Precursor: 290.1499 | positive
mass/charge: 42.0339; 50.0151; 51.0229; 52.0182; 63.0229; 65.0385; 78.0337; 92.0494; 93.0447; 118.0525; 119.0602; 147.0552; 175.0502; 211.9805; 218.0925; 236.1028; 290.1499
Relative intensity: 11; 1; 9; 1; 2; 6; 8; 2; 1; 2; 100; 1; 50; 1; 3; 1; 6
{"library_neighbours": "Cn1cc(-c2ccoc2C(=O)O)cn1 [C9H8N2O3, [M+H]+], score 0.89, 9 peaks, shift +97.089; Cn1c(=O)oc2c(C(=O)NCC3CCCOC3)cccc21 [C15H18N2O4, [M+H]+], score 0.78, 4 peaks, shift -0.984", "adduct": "[M+H]+", "formula": "C15H19N3O3", "smiles": "CC1CCOCCN1C(=O)c1ccc(-c2cnn(C)c2)o1", "instrument": "Orbitrap ID-X, MSn scans merged into one pseudo-MS2", "collision_energy": "NCE 20/30/40/60 merged"}
